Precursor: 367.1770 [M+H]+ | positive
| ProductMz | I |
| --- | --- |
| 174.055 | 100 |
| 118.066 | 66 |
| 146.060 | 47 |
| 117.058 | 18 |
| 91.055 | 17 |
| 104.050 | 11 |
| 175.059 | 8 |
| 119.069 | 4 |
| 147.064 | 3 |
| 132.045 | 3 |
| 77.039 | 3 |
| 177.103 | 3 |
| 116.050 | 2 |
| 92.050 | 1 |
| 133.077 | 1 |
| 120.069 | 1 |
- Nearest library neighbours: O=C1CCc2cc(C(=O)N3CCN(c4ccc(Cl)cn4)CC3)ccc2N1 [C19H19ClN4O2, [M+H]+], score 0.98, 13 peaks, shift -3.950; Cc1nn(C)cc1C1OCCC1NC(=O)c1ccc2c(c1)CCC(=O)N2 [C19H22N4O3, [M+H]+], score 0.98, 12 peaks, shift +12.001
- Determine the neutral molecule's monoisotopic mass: 366.1692
- Formulas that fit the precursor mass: C14H27ClF4N2O2 (0.0 ppm), C20H22N4O3 (+1.5 ppm), C12H26F4N4O2S (-4.2 ppm), C14H24F2N4O5 (-4.8 ppm); 66 CHNOPSFCl formulas within 10 ppm
- What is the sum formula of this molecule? C20H22N4O3
- Name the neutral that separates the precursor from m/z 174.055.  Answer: C10H15N3O
- Diagnostic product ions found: 91.055 = benzyl/tropylium, 77.039 = phenyl
- Compound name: N-{[6-(morpholin-4-yl)pyridin-2-yl]methyl}-2-oxo-1,2,3,4-tetrahydroquinoline-6-carboxamide
- Write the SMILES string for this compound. O=C1CCc2cc(C(=O)NCc3cccc(N4CCOCC4)n3)ccc2N1
- Instrument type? Bruker timsTOF Pro 2
- CE: 60 eV
- Collision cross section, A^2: 195.0
